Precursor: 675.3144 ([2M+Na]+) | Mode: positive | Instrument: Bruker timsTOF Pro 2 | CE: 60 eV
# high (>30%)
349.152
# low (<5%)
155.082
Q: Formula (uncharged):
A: C19H22N2O3
Q: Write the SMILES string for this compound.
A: O=C(CC1CCCc2ccccc21)N1CC(c2cc(CO)on2)C1
